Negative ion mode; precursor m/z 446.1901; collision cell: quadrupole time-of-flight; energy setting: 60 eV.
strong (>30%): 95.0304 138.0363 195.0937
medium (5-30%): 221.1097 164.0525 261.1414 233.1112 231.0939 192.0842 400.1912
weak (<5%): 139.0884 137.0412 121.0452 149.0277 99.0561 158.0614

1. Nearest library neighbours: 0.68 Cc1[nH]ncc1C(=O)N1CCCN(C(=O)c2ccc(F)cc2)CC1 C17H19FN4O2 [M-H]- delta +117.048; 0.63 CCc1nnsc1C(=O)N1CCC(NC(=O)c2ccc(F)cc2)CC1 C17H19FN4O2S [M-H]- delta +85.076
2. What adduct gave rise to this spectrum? [M+HCOO]-
3. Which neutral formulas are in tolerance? C17H37ClNO3PS (-0.3 ppm), C22H25F2N3O2 (+1.0 ppm), C12H29FN7O5P (-8.2 ppm), C20H33FNO2PS (-8.6 ppm), C12H29F2N9S2 (-9.1 ppm); 84 CHNOPSFCl formulas within 10 ppm
4. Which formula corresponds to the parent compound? C22H25F2N3O2
5. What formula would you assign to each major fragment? 231.0939 C13H12FN2O-, 221.1097 C12H14FN2O-, 195.0937 C10H12FN2O-, 138.0363 C7H5FNO-, 95.0304 C6H4F-
6. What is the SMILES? CC(NC(=O)CN1CCC(NC(=O)c2ccc(F)cc2)CC1)c1ccc(F)cc1
